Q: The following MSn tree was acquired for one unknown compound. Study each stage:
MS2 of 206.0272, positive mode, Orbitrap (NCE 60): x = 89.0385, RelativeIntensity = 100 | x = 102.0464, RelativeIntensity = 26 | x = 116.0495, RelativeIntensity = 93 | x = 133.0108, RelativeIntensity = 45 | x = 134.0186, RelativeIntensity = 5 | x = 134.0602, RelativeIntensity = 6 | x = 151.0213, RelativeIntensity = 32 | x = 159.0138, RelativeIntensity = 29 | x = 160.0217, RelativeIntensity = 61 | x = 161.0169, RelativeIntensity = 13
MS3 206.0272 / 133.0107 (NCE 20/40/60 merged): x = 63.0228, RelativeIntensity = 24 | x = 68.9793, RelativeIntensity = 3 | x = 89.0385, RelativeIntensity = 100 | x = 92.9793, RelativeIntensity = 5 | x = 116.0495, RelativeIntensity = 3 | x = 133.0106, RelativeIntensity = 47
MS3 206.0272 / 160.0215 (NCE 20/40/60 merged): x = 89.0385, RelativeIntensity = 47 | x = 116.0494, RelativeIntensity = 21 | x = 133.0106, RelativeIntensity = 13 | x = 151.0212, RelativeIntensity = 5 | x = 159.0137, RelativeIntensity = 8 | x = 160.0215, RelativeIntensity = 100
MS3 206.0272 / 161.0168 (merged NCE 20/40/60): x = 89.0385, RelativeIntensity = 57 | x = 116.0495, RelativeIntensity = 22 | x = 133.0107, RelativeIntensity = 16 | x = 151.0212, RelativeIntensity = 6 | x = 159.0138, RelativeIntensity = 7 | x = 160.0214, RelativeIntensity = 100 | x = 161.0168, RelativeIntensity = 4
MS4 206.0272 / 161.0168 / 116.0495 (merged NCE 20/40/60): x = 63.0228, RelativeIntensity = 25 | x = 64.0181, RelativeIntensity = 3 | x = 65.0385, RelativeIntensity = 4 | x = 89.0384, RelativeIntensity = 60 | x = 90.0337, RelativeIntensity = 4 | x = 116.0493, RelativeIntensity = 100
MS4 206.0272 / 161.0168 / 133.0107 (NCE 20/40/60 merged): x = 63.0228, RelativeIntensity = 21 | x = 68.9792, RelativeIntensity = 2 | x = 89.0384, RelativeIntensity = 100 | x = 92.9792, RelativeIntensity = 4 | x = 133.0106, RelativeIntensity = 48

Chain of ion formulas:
C10H8NO2S+, minus CH2O2 gives C9H6NS+
1. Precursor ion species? [M+H]+
2. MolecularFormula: C10H7NO2S
3. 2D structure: O=C(O)c1nc(-c2ccccc2)cs1
4. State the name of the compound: 4-PHENYLTHIAZOLE-2-CARBOXYLIC ACID
